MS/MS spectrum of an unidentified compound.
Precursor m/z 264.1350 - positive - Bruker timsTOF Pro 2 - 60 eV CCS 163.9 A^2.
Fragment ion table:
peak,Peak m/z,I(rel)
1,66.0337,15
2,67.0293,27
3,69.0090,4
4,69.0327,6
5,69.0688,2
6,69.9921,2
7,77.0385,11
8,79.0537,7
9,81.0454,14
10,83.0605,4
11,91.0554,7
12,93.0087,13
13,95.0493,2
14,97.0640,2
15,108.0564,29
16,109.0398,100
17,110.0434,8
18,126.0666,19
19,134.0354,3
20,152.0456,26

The [M+H]+ assignment implies a neutral mass of 264.1350 - 1.0073 = 263.1277 Da.
11 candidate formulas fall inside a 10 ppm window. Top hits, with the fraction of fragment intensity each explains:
C13H17N3O3 +2.8 ppm, 97%
C11H22NO4P -3.5 ppm, 93%
C12H22ClNO3 -4.2 ppm, 67%
C11H14FN7 -6.6 ppm, 82%
C7H18N7O2P +6.7 ppm, 83%
Fragment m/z 83.0605 (C4H7N2+) is derivable from C13H17N3O3 only; C11H22NO4P lacks the atoms for it.
Fragment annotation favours C13H17N3O3, with a +2.8 ppm error and RDBE of 7.
Going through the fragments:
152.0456 C6H6N3O2+, loss of C7H12O
126.0666 C5H8N3O+, loss of C8H10O2
109.0398 C5H5N2O+, loss of C8H13NO2
108.0564 C5H6N3+, loss of C8H12O3
67.0293 C3H3N2+, loss of C10H15NO3
What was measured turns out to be C1(C(=O)Nc2cc(C)[nH]c(=O)n2)CCOC1C1CC1, i.e. C13H17N3O3.
